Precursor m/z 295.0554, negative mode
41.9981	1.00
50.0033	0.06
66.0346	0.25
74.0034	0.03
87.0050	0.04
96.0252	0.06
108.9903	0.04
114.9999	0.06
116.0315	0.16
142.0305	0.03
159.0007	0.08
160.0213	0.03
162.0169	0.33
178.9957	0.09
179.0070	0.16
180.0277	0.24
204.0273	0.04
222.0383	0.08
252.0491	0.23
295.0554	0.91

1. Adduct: [M-H]-
2. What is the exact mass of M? 296.0620
3. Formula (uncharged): C10H11F3N2O5
4. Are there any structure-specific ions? 41.9981 = cyanate
5. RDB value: 5
6. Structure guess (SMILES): C1(n2cc(C(F)(F)F)c(=O)[nH]c2=O)CC(O)C(CO)O1
7. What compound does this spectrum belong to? Trifluridine
8. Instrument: Orbitrap ID-X, MSn scans merged into one pseudo-MS2
9. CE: stepped or merged NCE 20/30/40/60
